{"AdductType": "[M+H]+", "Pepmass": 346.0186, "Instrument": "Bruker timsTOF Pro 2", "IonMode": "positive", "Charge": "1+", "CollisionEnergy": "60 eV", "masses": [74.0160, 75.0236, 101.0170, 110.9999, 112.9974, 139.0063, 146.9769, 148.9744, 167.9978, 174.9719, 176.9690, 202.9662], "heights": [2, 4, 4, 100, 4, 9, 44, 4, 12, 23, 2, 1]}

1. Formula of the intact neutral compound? C13H13Cl2N3O2S
2. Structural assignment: Cc1nnc(CN(C)C(C(=O)O)c2ccc(Cl)c(Cl)c2)s1
